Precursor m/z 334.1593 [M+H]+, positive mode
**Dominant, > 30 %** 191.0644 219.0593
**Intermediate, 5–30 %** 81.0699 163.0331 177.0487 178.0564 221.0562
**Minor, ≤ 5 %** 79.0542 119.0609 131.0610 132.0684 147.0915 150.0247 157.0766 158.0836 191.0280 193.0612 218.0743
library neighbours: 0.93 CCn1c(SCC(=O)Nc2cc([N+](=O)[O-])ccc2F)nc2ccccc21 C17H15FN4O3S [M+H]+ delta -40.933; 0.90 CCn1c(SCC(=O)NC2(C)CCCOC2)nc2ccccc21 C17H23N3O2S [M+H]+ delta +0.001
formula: C17H23N3O2S
fragments: 219.0593 C11H11N2OS+; 191.0644 C10H11N2S+; 191.0280 C9H7N2OS+; 178.0564 C9H10N2S+; 177.0487 C9H9N2S+; 163.0331 C8H7N2S+; 81.0699 C6H9+
smiles: c1ccc2nc(SCC(=O)NC3CCC(O)CC3)n(CC)c2c1
instrument: Bruker timsTOF Pro 2
collision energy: 40 eV
ccs: 186.7
